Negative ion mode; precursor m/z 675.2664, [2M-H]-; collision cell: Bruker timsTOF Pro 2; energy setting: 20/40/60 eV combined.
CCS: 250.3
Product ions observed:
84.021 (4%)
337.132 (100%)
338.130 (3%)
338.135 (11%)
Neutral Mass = 338.1379
Formula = C18H18N4O3
Fragments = 337.132 C18H17N4O3-; 84.021 C2H2N3O-
Smiles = COc1ccccc1-c1ccc(C(C)NC(=O)c2nc(=O)[nH][nH]2)cc1
